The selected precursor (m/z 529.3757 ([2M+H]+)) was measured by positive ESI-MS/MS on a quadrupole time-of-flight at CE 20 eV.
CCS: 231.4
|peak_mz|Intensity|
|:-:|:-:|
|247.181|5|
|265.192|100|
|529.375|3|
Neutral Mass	264.1838
Formula	C15H24N2O2
Fragments	265.192 C15H25N2O2+, 247.181 C15H23N2O+
Groups	amide; lactam
Name	2-{bicyclo[2.2.1]heptan-2-yl}-N-{2-[(2S)-5-oxopyrrolidin-2-yl]ethyl}acetamide
Smiles	O=C(CC1CC2CCC1C2)NCCC1CCC(=O)N1
